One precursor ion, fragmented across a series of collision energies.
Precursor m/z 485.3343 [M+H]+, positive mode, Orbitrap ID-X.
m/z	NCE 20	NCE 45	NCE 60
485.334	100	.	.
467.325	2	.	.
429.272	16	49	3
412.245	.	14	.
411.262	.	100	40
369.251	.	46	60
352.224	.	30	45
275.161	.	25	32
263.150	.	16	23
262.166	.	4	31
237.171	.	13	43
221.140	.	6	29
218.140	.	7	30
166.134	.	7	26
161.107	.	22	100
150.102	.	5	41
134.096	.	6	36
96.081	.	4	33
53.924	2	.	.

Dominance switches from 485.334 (C25H41N8O2+) to 161.107 (C10H13N2+) across the collision energy range.
1. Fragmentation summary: 429.272 C21H33N8O2+, 412.245 C21H30N7O2+, 411.262 C21H31N8O+, 369.251 C19H29N8+, 352.224 C19H26N7+, 275.161 C13H19N6O+, 262.166 C13H20N5O+, 237.171 C12H21N4O+
2. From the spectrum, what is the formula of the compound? C25H40N8O2
3. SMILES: CC(=O)NC1CC(NC(C)(C)C)CCC1N1CCC(Nc2ncnc3cc(C(C)(C)C)nn23)C1=O
